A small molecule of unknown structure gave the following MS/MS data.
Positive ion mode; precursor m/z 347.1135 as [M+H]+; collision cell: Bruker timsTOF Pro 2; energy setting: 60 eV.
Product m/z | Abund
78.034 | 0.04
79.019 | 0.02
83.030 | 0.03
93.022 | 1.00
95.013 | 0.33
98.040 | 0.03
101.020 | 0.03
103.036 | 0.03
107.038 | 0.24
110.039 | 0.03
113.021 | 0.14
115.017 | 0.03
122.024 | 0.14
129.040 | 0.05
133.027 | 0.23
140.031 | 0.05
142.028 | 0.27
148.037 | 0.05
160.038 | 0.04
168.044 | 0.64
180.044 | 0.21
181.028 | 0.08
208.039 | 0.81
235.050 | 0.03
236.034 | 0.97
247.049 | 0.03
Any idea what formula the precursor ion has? C14H15F4N4O2+
m/z 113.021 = C3H4F3O+
What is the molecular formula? C14H14F4N4O2
Functional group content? amide; pyridine; pyrazole
Propose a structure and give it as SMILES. CCn1cc(NC(=O)c2ccc(OCC(F)(F)C(F)F)nc2)cn1
What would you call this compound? N-(1-ethyl-1H-pyrazol-4-yl)-6-(2,2,3,3-tetrafluoropropoxy)pyridine-3-carboxamide
